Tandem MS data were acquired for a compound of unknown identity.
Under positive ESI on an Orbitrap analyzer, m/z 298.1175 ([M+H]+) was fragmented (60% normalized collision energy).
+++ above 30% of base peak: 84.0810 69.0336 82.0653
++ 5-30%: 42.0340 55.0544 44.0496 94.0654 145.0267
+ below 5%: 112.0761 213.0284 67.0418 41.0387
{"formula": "C14H14F3N3O", "smiles": "CN1CCC(c2nc(-c3cccc(C(F)(F)F)c3)no2)C1"}
